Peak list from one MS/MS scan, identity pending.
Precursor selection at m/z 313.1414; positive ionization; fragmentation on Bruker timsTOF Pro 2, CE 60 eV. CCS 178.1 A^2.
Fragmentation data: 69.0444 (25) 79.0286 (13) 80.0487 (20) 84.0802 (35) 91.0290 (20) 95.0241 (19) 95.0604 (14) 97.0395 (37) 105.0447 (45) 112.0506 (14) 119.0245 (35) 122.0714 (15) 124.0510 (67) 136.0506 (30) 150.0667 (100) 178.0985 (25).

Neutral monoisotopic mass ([M+H]+): 313.1414 - 1.0073 = 312.1341 Da
Formula: C15H16N6O2, +2.1 ppm, RDBE 11 (one of 43 candidates at 10 ppm).
How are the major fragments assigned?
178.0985 C9H12N3O+, loss of C6H5N3O
150.0667 C7H8N3O+, loss of C8H9N3O
136.0506 C6H6N3O+, loss of C9H11N3O
124.0510 C5H6N3O+, loss of C10H11N3O
119.0245 C6H3N2O+, loss of C9H14N4O
105.0447 C6H5N2+, loss of C9H12N4O2
97.0395 C4H5N2O+, loss of C11H12N4O
84.0802 C5H10N+, loss of C10H7N5O2; tetrahydropyridinium (piperidine type)
69.0444 C3H5N2+, loss of C12H12N4O2
Possible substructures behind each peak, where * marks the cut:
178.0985 *C1CCCN(c2ncc[nH]c2=O)C1
136.0506 *NC(=O)c1cc(C#N)c[nH]1
119.0245 *C(=O)c1cc(C#N)c[nH]1
97.0395 *c1ncc[nH]c1=O
Everything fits N#Cc1c[nH]c(C(=O)NC2CCCN(c3ncc[nH]c3=O)C2)c1, a C15H16N6O2 molecule.
The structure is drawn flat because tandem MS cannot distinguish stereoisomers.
